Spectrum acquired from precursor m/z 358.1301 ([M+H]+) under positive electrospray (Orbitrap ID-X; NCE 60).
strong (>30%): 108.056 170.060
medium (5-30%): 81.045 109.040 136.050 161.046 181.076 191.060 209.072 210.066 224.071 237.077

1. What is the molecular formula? C20H15N5O2
2. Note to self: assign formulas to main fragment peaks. 237.077 C13H9N4O+, 224.071 C14H10NO2+, 209.072 C13H9N2O+, 191.060 C13H7N2+, 161.046 C7H5N4O+
3. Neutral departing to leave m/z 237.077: C7H7NO
4. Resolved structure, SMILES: O=C(Nc1ccccc1)c1cccc(C(=O)Nc2ccc3nncn3c2)c1
